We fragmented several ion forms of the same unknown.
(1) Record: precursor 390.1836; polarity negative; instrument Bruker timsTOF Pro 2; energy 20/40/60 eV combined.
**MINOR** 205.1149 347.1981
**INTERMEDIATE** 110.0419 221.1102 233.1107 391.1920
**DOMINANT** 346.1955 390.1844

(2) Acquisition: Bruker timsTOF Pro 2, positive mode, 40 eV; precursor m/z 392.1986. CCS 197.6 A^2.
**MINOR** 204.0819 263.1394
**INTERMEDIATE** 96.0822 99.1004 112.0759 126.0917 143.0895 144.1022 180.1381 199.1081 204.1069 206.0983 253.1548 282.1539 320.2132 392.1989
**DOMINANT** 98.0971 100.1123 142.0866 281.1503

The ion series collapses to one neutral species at 391.1909 from 390.1836 as [M-H]-, 391.1913 from 392.1986 as [M+H]+.
Formula	C20H26FN3O4
Fragments	from the [M+H]+ precursor, 281.1503 C14H21N2O4+, 180.1381 C11H18NO+, 142.0866 C7H12NO2+, 100.1123 C6H14N+, 98.0971 C6H12N+
Smiles	O=C(O)CN1CCCCC(N2CCC(C(=O)Nc3ccc(F)cc3)CC2)C1=O
